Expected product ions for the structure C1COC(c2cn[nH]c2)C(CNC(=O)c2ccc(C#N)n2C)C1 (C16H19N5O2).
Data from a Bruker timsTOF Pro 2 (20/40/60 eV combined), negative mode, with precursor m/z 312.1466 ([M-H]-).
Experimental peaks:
89.0146 -> I=0.050;
90.0224 -> I=0.031;
105.0458 -> I=0.084;
106.0536 -> I=0.187;
133.0769 -> I=0.045;
148.0517 -> I=0.194;
151.0877 -> I=1.000;
206.0937 -> I=0.079;
312.1473 -> I=0.125
